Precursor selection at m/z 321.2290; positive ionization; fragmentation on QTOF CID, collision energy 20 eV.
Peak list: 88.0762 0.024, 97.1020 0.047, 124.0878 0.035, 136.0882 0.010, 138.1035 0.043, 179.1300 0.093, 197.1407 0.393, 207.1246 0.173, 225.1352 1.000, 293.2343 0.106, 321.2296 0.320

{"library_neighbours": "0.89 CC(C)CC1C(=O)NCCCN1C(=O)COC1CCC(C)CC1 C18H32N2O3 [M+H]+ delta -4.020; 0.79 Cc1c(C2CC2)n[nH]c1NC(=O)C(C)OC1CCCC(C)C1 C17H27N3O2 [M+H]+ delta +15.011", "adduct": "[M+H]+", "candidate_formulas": "C17H28N4O2 (+1.6 ppm), C14H29FN4O3 (-2.0 ppm), C17H36OS2 (+3.0 ppm), C15H27F3N4 (+9.2 ppm); 14 CHNOPSFCl formulas within 10 ppm", "formula": "C17H28N4O2", "fragments": "225.1352 C10H17N4O2+, 207.1246 C10H15N4O+, 197.1407 C9H17N4O+", "smiles": "Cn1cc(N2CCN(CCOC3CCCCCC3)CC2=O)cn1"}
